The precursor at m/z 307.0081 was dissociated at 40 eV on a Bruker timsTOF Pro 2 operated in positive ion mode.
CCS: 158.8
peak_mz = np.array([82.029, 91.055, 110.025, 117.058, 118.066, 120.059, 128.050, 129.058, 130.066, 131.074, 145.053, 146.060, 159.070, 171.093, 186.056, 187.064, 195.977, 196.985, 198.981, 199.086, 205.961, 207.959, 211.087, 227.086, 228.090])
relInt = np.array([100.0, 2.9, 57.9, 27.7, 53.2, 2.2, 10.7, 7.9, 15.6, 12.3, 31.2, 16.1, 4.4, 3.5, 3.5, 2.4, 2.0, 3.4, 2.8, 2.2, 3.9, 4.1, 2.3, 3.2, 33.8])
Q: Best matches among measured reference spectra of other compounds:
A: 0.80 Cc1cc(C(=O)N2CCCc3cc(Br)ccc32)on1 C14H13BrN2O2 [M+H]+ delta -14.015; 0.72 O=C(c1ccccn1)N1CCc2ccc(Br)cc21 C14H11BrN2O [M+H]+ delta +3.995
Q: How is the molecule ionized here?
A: [M+H]+
Q: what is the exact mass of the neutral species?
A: 306.0004
Q: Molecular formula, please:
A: C13H11BrN2O2
Q: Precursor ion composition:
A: C13H12BrN2O2+
Q: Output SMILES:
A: Cc1cc(C(=O)N2CCc3ccc(Br)cc32)on1
